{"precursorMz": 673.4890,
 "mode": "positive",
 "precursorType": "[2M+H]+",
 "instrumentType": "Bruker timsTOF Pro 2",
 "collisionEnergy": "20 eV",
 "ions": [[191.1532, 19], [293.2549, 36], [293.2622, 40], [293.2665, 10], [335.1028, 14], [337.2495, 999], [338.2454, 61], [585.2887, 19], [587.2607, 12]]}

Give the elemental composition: C19H32N2O3
Which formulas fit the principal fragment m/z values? 337.2495 C19H33N2O3+
Please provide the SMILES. O=C(O)C1(C(=O)NCC2CCN(CC3CC3)CC2)CCCCCC1
